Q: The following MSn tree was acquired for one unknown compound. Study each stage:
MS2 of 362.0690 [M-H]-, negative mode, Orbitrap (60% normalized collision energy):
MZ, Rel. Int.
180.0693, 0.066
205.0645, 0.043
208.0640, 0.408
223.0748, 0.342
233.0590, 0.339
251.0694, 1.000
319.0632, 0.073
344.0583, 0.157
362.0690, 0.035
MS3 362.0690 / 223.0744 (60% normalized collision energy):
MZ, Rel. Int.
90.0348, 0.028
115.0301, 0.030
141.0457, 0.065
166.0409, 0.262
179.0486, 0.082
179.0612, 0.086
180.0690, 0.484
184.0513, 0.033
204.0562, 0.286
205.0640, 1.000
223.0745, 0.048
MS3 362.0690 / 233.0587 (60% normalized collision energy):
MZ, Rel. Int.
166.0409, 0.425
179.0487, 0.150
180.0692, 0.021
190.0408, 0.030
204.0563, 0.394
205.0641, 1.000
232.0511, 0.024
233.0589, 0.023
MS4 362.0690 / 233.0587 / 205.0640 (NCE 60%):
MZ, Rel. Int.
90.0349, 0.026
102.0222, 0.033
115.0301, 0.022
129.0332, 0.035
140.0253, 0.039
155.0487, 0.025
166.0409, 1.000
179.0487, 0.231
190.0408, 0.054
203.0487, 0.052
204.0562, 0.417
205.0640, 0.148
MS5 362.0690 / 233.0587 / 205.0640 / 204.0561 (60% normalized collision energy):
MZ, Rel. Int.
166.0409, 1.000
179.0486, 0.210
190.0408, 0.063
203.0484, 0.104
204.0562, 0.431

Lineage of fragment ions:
C20H13ClN3O2-, minus C7H4ClO gives C13H9N3O-
C20H13ClN3O2-, minus C6H6ClO gives C14H7N3O-, minus CO gives C13H7N3-, minus H gives C13H6N3-
FORMULA	C20H14ClN3O2
CLASS	Phenylbenzimidazoles
SMILES	NC(=O)c1ccc2nc(-c3ccc(Oc4ccc(Cl)cc4)cc3)[nH]c2c1
